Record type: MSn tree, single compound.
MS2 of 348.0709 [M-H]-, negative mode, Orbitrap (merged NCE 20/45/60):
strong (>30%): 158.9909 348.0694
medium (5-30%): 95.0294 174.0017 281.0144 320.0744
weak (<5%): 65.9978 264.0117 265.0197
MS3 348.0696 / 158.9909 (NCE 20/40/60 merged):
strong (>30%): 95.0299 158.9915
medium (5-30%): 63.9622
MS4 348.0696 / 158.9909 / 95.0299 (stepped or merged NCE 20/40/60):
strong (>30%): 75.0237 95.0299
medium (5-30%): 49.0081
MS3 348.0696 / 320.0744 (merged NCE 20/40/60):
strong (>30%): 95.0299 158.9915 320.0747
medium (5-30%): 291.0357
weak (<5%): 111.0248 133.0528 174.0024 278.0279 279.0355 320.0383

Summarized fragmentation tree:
C17H15FNO4S-, minus CO gives C16H15FNO3S-
{"formula": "C17H16FNO4S", "smiles": "O=S(=O)(Nc1ccc2c(c1)OC1(CCCC1)O2)c1ccc(F)cc1"}
